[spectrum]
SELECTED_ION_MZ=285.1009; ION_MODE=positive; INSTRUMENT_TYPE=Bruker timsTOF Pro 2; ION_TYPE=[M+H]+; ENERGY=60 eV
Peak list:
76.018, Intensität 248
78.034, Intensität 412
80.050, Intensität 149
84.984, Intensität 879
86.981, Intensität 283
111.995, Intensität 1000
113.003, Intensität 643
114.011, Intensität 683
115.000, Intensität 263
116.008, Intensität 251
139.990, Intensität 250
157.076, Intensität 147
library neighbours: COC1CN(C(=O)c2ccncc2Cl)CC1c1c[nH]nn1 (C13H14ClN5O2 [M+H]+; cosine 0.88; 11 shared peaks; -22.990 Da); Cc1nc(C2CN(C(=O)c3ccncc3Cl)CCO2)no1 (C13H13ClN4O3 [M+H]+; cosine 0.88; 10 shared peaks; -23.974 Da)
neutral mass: 284.0928
candidate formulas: C9H18FN2O5P (-0.4 ppm), C11H22ClO4P (-2.8 ppm), C13H17ClN2O3 (+3.0 ppm), C12H22Cl2O3 (-3.4 ppm), C11H13FN4O4 (+5.4 ppm); 31 CHNOPSFCl formulas within 10 ppm
formula: C13H17ClN2O3
fragments: 114.011 C5H5ClN+; 111.995 C5H3ClN+; 78.034 C5H4N+
smiles: COCC1CC(OC)CN1C(=O)c1ccncc1Cl
